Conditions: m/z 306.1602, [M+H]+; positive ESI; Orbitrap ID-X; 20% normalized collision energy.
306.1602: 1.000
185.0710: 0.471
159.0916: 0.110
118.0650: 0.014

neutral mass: 305.1528
formula: C19H19N3O
groups: amide, benzene ring, pyrazole
smiles: c1cccc(CC)c1NC(=O)c1cnn(-c2ccccc2)c1C
